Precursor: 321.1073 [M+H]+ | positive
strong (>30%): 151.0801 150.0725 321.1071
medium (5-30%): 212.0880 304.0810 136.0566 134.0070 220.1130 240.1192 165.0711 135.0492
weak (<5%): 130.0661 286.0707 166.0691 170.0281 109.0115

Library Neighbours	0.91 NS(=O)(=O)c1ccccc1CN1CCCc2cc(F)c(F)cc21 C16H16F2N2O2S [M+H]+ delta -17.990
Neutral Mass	320.0995
Formula	C16H17FN2O2S
Groups	aniline nitrogen; sulfonamide; benzene ring; aryl fluoride
Name	2-[(8-fluoro-1,2,3,4-tetrahydroquinolin-1-yl)methyl]benzene-1-sulfonamide
Smiles	NS(=O)(=O)c1ccccc1CN1CCCc2cccc(F)c21
Instrument	Bruker timsTOF Pro 2
Collision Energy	stepped 20/40/60 eV
Ccs	163.1
